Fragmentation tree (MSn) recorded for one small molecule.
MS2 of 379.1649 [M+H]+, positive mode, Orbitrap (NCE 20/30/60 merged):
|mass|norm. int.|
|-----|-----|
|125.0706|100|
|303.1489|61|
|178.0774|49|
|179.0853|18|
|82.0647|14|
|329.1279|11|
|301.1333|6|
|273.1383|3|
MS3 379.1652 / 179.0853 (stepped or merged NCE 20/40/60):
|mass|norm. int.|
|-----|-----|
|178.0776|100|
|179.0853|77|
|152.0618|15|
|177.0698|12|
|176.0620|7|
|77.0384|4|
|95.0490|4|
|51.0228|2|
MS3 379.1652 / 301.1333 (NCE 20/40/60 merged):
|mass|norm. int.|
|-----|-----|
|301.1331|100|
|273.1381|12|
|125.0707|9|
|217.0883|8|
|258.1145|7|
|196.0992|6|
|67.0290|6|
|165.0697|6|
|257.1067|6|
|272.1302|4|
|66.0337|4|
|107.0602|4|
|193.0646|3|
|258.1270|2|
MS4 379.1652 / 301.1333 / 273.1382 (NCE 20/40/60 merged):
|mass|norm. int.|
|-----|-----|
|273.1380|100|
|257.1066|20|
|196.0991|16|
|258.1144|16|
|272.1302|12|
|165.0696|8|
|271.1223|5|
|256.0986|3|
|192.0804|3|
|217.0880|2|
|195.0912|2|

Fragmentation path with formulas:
C22H23N2O4+, minus C8H12N2O4 gives C14H11+
C22H23N2O4+, minus C2H6O3 gives C20H17N2O+, minus CO gives C19H17N2+
1. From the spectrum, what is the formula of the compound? C22H22N2O4
2. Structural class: Diphenylmethanes
3. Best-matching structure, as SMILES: COC(c1ccccc1)(c1ccccc1)C(Oc1nc(C)cc(C)n1)C(=O)O
4. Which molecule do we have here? Ambrisentan
